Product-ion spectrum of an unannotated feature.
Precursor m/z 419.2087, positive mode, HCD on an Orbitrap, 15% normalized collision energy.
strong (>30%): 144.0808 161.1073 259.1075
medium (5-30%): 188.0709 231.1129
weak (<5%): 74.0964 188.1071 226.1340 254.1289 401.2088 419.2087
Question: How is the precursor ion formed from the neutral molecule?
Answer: [M+H]+
Question: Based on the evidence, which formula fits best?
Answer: C24H26N4O3
Question: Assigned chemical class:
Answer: Organic acids and derivatives / Carboxylic acids and derivatives
Question: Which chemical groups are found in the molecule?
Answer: amide; methoxy; benzene ring; indole
Question: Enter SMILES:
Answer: CC(NC(=O)c1cc2cc(OC)ccc2n1C)C(=O)NCCc1c[nH]c2ccccc12
